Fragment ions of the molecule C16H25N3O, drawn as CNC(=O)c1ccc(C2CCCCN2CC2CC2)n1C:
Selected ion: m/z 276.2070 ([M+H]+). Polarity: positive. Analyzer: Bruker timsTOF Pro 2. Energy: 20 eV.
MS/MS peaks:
148.1123	906
174.0913	23
174.1293	25
176.1074	85
191.1189	97
200.1437	29
202.1595	97
203.1581	37
205.1337	353
217.1705	81
219.1848	74
222.1614	32
245.1654	999
276.2075	425
Ion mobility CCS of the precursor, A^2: 165.2
